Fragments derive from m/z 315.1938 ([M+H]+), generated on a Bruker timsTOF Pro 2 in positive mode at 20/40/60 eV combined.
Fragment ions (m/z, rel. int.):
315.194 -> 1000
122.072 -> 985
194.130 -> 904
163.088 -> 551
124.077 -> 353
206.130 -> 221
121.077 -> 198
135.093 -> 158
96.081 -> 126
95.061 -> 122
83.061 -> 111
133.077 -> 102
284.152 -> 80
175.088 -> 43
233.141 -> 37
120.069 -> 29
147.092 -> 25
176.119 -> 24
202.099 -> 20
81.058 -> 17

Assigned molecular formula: C16H22N6O
Structure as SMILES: Cc1cc(NCC2CCC(=O)N(C)C2c2nccn2C)ncn1
